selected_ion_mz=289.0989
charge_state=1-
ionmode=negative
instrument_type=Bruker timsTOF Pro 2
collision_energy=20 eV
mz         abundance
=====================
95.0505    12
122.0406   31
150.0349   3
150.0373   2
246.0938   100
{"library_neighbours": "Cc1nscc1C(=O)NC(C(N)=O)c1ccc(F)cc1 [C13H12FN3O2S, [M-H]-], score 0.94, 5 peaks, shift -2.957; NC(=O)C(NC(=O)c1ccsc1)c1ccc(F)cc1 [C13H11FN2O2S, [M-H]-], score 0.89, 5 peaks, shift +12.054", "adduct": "[M-H]-", "formula": "C15H15FN2O3", "fragments": "246.0938 C14H13FNO2-; 122.0406 C7H5FN-; 95.0505 C6H7O-", "smiles": "Cc1cc(C)c(C(=O)NC(C(N)=O)c2ccc(F)cc2)o1", "name": "2-[(3,5-dimethylfuran-2-yl)formamido]-2-(4-fluorophenyl)acetamide"}
